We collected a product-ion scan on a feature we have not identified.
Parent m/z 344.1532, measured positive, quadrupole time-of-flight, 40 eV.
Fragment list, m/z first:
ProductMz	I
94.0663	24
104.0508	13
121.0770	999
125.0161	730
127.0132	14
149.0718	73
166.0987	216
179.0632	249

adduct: [M+H]+
formula: C19H22ClN3O
groups: amide, benzene ring, imidazole, aryl chloride
smiles: O=C(NC1(c2ccc(Cl)cc2)CCCC1)C1CCCc2[nH]cnc21
